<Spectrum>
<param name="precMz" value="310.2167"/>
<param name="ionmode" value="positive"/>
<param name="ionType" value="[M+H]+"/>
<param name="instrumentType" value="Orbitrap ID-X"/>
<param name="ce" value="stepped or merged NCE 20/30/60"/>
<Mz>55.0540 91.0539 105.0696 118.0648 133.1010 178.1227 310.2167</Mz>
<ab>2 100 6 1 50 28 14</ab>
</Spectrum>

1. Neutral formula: C21H27NO
2. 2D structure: CC(C)C(NC(=O)C(c1ccccc1)C(C)C)c1ccccc1
